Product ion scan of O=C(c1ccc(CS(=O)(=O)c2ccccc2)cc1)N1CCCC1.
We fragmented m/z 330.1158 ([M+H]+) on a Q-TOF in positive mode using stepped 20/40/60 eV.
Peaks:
strong (>30%): 189.1153 [C12H15NO+] 330.1163 [C18H20NO3S+] 118.0418 [C8H6O+] 90.0468 [C7H6+]
medium (5-30%): 188.1074 [C12H14NO+] 89.0389 [C7H5+] 98.0605 [C5H8NO+]
weak (<5%): 161.1191 160.1124 [C11H14N+]
